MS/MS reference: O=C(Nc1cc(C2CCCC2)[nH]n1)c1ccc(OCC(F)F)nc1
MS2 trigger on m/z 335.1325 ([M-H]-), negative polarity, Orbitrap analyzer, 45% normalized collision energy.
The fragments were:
strong (>30%): 176.082 [C9H10N3O-]
medium (5-30%): 241.109 [C13H13N4O-] 254.093 [C14H12N3O2-] 269.104 [C14H13N4O2-] 335.132 [C16H17F2N4O2-]
weak (<5%): 118.029 [C7H4NO-] 226.098 [C13H12N3O-] 242.117 295.120 [C16H15N4O2-]
